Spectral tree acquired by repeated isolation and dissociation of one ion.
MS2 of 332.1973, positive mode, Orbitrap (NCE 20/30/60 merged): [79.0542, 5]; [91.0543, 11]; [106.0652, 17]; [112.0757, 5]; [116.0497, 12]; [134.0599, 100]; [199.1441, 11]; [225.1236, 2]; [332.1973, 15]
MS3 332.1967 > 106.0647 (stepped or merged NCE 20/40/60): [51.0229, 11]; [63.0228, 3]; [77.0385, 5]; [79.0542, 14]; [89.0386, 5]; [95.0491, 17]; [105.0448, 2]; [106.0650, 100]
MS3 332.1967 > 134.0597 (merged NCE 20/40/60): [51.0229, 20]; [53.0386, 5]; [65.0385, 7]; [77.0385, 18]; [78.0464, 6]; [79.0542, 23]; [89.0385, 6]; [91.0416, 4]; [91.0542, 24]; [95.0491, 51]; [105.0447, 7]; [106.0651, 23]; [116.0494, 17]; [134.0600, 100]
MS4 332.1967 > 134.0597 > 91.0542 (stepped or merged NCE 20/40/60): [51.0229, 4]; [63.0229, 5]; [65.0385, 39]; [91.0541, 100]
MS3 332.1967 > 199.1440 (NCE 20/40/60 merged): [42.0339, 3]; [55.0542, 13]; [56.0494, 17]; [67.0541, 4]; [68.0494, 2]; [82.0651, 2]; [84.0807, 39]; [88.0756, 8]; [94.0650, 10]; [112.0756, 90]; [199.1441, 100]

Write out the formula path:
C18H26N3O3+ -(C11H18N2O3)-> C7H8N+
C18H26N3O3+ -(C10H18N2O2)-> C8H8NO+ -(CHNO)-> C7H7+
C18H26N3O3+ -(C8H7NO)-> C10H19N2O2+
Adduct	[M+H]+
Formula	C18H25N3O3
Smiles	CNc1ccccc1C(=O)N1CCC(C(=O)N2CCOCC2)CC1
